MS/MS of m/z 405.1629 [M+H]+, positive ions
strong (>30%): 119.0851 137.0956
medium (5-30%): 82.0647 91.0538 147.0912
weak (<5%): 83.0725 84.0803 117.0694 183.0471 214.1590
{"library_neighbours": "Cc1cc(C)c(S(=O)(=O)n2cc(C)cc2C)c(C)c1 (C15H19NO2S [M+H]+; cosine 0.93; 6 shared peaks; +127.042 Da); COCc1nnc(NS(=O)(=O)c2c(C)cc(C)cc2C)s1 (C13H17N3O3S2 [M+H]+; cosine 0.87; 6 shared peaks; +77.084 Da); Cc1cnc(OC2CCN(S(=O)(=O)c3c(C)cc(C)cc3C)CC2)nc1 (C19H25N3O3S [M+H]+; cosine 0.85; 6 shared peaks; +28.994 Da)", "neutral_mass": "404.1570", "formula": "C21H25FN2O3S", "precursor_ion": "C21H26FN2O3S+", "fragments": "183.0471 C9H11O2S+, 119.0851 C9H11+, 117.0694 C9H9+, 84.0803 C5H10N+, 82.0647 C5H8N+", "groups": "amide; sulfonamide; benzene ring; piperidine; aryl fluoride", "smiles": "Cc1cc(C)c(S(=O)(=O)N2CCCC(C(=O)Nc3ccccc3F)C2)c(C)c1", "instrument": "Orbitrap ID-X", "collision_energy": "NCE 60%"}
